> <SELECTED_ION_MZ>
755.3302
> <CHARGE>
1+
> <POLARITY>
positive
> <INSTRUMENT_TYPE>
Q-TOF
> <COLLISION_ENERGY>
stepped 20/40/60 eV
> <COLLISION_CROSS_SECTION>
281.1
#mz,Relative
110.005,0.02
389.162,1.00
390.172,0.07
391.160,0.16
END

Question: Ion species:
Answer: [2M+Na]+
Question: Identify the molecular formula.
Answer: C19H27ClN2O3
Question: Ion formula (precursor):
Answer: C38H54Cl2N4NaO6+
Question: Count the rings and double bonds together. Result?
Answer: 7
